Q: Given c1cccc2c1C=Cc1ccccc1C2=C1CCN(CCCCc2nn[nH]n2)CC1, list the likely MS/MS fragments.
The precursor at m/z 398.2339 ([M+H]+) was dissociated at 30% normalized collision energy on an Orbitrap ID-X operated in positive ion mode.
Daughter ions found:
mid, 5-30%: 286.159 [C21H20N+]	140.118	84.080 [C5H10N+]	99.091	370.228	274.159 [C20H20N+]	96.080 [C6H10N+]	70.065 [C4H8N+]	312.175 [C23H22N+]	243.117 [C19H15+]	72.080 [C4H10N+]	398.234 [C25H28N5+]	355.217	82.065 [C5H8N+]. high, 30-100%: 328.206 [C24H26N+]	97.075.
